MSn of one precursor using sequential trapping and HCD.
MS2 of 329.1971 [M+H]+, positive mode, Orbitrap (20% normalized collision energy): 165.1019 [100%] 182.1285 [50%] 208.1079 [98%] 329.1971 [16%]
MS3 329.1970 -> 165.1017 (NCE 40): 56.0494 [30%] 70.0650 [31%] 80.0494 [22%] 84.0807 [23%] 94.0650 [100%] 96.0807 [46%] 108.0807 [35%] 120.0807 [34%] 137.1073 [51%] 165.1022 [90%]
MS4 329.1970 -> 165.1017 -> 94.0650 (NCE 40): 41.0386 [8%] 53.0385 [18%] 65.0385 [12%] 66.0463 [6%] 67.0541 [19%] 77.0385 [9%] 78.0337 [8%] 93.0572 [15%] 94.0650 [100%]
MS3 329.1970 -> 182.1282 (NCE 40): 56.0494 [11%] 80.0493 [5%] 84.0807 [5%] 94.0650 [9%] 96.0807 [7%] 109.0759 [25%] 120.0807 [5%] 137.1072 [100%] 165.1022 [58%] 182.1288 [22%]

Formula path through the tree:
C18H25N4O2+ -(C9H12N2O)-> C9H13N2O+ -(C3H5NO)-> C6H8N+
C18H25N4O2+ -(C9H9NO)-> C9H16N3O+
Formula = C18H24N4O2
Name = 4-(5-AMINO-4-METHYL-1,2-OXAZOL-3-YL)-N-(2-PHENYLETHYL)PIPERIDINE-1-CARBOXAMIDE
Smiles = Cc1c(C2CCN(C(=O)NCCc3ccccc3)CC2)noc1N
